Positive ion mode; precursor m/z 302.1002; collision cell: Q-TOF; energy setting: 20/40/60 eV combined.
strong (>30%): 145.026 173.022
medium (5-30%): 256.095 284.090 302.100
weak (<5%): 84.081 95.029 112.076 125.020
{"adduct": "[M+H]+", "neutral_mass": "301.0926", "candidate_formulas": "C14H14F3NO3 (+1.1 ppm), C11H16ClN5O3 (-4.1 ppm), C8H17ClFN5O4 (-7.9 ppm); 43 CHNOPSFCl formulas within 10 ppm", "formula": "C14H14F3NO3", "precursor_ion": "C14H15F3NO3+", "neutral_losses": "H2O (water) to 284.090", "diagnostic_ions": "84.081 = tetrahydropyridinium (piperidine type)", "smiles": "O=C(O)C1CCCN(C(=O)c2ccc(C(F)(F)F)cc2)C1"}
